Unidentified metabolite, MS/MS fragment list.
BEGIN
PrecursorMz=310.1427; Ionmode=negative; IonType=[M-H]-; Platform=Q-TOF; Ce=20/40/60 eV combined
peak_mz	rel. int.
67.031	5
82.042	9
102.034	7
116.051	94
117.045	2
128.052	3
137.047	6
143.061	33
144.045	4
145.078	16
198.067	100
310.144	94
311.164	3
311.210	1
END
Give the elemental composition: C15H17N7O. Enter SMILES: Cn1ncnc1CNC(=O)NCc1ccccc1-n1cccn1.
